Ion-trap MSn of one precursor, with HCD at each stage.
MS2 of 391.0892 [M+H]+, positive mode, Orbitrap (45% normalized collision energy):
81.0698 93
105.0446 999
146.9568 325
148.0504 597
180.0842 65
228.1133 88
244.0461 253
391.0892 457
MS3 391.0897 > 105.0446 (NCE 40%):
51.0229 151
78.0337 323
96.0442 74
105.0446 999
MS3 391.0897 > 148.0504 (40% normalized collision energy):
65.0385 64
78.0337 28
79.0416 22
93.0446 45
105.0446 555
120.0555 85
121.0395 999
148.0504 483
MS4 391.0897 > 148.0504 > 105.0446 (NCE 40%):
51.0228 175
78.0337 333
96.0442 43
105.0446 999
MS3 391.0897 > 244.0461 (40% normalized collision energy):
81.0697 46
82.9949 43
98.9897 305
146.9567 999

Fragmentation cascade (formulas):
C17H19N4O3S2+ -(C10H13NO2S2)-> C7H6N3O+ -(CHNO)-> C6H5N2+
C17H19N4O3S2+ -(C7H5N3O)-> C10H14NO2S2+
FORMULA: C17H18N4O3S2
SMILES: O=S(=O)(NC1(c2nc(-c3cccnc3)no2)CCCCC1)c1cccs1
